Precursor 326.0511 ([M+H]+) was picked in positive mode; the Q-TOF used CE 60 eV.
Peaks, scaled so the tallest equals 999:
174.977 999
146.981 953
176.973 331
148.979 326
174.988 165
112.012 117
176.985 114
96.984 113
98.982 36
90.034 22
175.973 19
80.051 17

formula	C14H10ClF2N3O2
smiles	NC(=O)Nc1cccc(NC(=O)c2cc(F)c(F)cc2Cl)c1
